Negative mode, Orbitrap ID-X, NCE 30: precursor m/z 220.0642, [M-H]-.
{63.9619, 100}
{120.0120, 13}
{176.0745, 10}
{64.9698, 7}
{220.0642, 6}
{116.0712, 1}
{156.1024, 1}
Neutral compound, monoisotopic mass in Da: 221.0722. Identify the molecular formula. C8H15NO4S. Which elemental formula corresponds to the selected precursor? C8H14NO4S-. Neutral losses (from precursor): CO2 (carbon dioxide) to 176.0745. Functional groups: carboxylic acid; sulfonamide. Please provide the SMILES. CC(C)C(C(=O)O)N1CCCS1(=O)=O.
